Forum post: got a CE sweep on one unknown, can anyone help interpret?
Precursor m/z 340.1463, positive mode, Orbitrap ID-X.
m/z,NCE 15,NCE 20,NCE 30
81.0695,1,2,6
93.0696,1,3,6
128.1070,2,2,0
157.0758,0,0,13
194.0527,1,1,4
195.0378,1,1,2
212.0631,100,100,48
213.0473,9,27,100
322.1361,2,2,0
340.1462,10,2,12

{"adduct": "[M+H]+", "fragments": "212.0631 C9H8F2N3O+", "formula": "C16H19F2N3O3", "smiles": "O=C(NC1(CCO)CCOCC1)c1cccc2[nH]c(C(F)F)nc12", "name": "2-(difluoromethyl)-N-[4-(2-hydroxyethyl)oxan-4-yl]-1H-1,3-benzodiazole-4-carboxamide"}
